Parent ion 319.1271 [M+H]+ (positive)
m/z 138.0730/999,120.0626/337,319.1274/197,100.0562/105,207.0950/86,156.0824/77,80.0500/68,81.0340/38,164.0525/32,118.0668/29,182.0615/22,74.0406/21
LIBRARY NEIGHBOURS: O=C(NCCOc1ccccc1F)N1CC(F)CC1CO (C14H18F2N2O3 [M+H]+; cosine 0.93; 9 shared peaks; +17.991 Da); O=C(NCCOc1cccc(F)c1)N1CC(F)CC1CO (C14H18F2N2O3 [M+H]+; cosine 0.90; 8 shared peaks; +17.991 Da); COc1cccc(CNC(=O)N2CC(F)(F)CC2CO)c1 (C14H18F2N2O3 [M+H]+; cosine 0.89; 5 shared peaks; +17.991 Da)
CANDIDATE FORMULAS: C10H23ClN2O7 (+1.4 ppm), C14H17F3N2O3 (+2.2 ppm), C17H16F2N2O2 (+5.8 ppm), C15H24FO2PS (-6.4 ppm), C9H24ClN4O4P (-8.0 ppm); 56 CHNOPSFCl formulas within 10 ppm
FORMULA: C14H17F3N2O3
FRAGMENTS: 138.0730 C5H10F2NO+, 120.0626 C5H8F2N+, 100.0562 C5H7FN+
SMILES: O=C(NCCOc1ccccc1F)N1CC(F)(F)CC1CO
INSTRUMENT: Bruker timsTOF Pro 2
COLLISION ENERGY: stepped 20/40/60 eV
CCS: 167.1
